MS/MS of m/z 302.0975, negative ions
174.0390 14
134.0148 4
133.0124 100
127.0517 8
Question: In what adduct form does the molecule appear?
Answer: [M-H]-
Question: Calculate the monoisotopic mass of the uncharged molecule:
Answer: 303.1041
Question: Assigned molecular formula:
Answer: C15H17N3O2S
Question: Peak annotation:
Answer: 174.0390 C10H8NS-; 127.0517 C5H7N2O2-
Question: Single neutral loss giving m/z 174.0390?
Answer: C5H8N2O2
Question: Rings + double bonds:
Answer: 9
Question: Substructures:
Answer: amide, benzene ring, thiazole
Question: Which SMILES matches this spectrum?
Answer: c1cccc(-c2nc(C)sc2C(=O)NCCNC(C)=O)c1
Question: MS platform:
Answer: Bruker timsTOF Pro 2
Question: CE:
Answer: stepped 20/40/60 eV
Question: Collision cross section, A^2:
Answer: 174.7
